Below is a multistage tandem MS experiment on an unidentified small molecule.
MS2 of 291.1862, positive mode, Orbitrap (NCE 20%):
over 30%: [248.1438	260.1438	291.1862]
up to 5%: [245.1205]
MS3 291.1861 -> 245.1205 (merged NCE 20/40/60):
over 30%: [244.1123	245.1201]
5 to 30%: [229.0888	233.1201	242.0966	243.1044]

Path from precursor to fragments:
C20H23N2+ -(C2H8N)-> C18H15N+
How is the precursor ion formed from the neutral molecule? [M+H]+. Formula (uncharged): C20H22N2. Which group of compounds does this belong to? Organoheterocyclic compounds > Benzocycloheptapyridines. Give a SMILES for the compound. CN1CCC(=C2c3ccccc3CCc3cccnc32)CC1. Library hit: Azatadine.
